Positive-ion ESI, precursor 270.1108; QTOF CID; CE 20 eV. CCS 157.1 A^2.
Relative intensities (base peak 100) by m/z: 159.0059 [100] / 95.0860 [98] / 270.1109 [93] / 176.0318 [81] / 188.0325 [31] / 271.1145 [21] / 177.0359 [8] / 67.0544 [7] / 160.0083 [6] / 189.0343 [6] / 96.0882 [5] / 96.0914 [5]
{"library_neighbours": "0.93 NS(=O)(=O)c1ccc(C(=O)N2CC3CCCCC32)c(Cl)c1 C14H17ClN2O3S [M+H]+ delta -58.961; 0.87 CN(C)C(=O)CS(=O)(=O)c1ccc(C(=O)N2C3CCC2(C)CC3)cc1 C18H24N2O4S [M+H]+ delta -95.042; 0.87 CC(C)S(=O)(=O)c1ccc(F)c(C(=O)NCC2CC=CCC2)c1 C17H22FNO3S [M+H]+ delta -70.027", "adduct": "[M+H-H2O]+", "neutral_mass": "287.1133", "candidate_formulas": "C17H18FNS (-1.1 ppm), C9H22FN3O2S2 (+1.2 ppm), C14H16F3NO2 (+2.7 ppm); 32 CHNOPSFCl formulas within 10 ppm", "formula": "C14H16F3NO2", "groups": "amide; alcohol; benzene ring; aryl fluoride", "smiles": "O=C(NCC(O)C1CCCC1)c1cc(F)c(F)c(F)c1"}
